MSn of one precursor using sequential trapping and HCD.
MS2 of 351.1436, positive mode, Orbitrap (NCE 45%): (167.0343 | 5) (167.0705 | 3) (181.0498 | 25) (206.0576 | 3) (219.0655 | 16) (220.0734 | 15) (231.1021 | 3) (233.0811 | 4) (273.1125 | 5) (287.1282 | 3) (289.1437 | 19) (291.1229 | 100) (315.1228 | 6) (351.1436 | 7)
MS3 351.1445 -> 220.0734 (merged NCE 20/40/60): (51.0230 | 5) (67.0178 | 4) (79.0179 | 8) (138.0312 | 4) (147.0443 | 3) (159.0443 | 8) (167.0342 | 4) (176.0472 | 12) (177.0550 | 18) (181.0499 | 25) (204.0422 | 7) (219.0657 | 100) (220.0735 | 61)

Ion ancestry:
C18H23O7+ -(C6H11O3)-> C12H12O4+
Question: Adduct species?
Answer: [M+H]+
Question: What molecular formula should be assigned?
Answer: C18H22O7
Question: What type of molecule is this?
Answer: Organoheterocyclic compounds > Benzopyrans > 1-benzopyrans
Question: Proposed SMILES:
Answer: COc1cc(OC)c2c(=O)cc(CC(O)CCCCC(=O)O)oc2c1
